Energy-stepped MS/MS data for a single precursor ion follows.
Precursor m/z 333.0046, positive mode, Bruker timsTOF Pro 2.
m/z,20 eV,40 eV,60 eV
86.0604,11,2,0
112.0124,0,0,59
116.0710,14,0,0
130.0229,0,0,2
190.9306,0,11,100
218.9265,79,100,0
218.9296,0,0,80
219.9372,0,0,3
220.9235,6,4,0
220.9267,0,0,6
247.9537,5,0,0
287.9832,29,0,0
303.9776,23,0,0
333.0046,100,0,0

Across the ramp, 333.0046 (C12H12BrF2N2O2+) is the base peak at the low end and 190.9306 (C6H2BrF2+) at the high end.
{"adduct": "[M+H]+", "fragments": "303.9776 C11H9BrF2NO2+; 287.9832 C11H9BrF2NO+; 218.9296 C9H2BrNO+; 218.9265 C7H2BrF2O+; 190.9306 C6H2BrF2+; 112.0124 C6H2F2+; 86.0604 C4H8NO+", "formula": "C12H11BrF2N2O2", "smiles": "Fc1c(Br)cc(F)cc1C(=O)N1CC(C)(C(N)=O)C1"}
